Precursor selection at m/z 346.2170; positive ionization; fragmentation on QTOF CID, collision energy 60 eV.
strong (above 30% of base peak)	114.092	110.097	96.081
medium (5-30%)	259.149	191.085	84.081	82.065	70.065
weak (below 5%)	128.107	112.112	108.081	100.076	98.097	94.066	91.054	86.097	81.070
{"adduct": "[M+H]+", "formula": "C16H31N3O3S", "smiles": "O=S(=O)(NC1CCCC1)C1CCCN(CCN2CCOCC2)C1"}
